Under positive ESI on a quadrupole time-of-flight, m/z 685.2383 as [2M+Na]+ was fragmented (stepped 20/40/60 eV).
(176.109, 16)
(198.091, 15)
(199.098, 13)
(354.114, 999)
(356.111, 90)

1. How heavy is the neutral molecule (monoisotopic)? 331.1242
2. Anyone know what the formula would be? C18H21NO3S
3. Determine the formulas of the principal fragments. 354.114 C18H21NNaO3S+
4. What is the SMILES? Cc1ccccc1CC(=O)NCCS(=O)(=O)Cc1ccccc1
